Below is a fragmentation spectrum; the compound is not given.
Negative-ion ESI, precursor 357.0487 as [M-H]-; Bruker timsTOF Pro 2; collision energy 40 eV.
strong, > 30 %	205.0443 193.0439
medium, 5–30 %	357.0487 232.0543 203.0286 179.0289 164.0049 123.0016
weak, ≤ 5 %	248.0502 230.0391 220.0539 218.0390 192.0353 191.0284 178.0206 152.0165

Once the [M-H]- adduct is accounted for, M = 357.0487 + 1.0073 = 358.0560 Da.
formula_candidates=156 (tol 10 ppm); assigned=C16H14N4O2S2; error=+0.4 ppm; rdbe=12
Main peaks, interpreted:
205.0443 C10H9N2OS-, loss of C6H4N2OS
193.0439 C9H9N2OS-, loss of C7H4N2OS
192.0353 C9H8N2OS-, loss of C7H5N2OS
191.0284 C9H7N2OS-, loss of C7H6N2OS
179.0289 C8H7N2OS-, loss of C8H6N2OS
164.0049 C7H4N2OS-, loss of C9H9N2OS
123.0016 C5H3N2S-, loss of C11H10N2O2S
Fragment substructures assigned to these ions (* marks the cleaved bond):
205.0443 *CCc1nc(=O)c2c(C)c(C)sc2[nH]1
193.0439 *Cc1nc(=O)c2c(C)c(C)sc2[nH]1
192.0353 *Cc1nc(=O)c2c(C)c(C)sc2[nH]1
191.0284 *Cc1nc(=O)c2c(C)c(C)sc2[nH]1
Final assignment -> 5,6-dimethyl-2-{2-[3-(thiophen-2-yl)-1,2,4-oxadiazol-5-yl]ethyl}-1H,4H-thieno[2,3-d]pyrimidin-4-one, C16H14N4O2S2, Cc1sc2[nH]c(CCc3nc(-c4cccs4)no3)nc(=O)c2c1C
